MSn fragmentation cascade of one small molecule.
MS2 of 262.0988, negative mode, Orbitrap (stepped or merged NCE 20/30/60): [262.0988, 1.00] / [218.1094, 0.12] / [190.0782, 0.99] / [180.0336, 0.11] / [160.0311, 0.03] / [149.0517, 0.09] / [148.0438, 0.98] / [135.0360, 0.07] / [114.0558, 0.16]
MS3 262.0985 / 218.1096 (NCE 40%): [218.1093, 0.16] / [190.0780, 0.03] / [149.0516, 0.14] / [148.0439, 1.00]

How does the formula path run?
C13H13FN3O2-, minus CO2 gives C12H13FN3-
adduct: [M-H]-
formula: C13H14FN3O2
smiles: O=C(O)C1CCCN1Cc1nc2c(F)cccc2[nH]1
